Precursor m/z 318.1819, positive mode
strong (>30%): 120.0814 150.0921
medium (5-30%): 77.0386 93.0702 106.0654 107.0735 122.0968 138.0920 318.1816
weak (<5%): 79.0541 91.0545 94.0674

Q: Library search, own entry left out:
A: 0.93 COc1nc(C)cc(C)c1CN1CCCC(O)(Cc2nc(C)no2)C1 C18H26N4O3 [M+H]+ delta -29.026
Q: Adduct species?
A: [M+H]+
Q: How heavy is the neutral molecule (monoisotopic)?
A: 317.1739
Q: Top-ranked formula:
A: C17H23N3O3
Q: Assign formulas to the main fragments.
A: 150.0921 C9H12NO+; 138.0920 C8H12NO+; 122.0968 C8H12N+; 120.0814 C8H10N+; 107.0735 C7H9N+; 106.0654 C7H8N+; 91.0545 C7H7+; 77.0386 C6H5+
Q: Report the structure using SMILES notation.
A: COc1nc(C)cc(C)c1CNC(=O)C1CC(=O)N(C2CC2)C1
Q: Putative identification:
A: 1-cyclopropyl-N-[(2-methoxy-4,6-dimethylpyridin-3-yl)methyl]-5-oxopyrrolidine-3-carboxamide
Q: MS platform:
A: Bruker timsTOF Pro 2
Q: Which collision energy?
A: stepped 20/40/60 eV
Q: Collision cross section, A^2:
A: 165.9
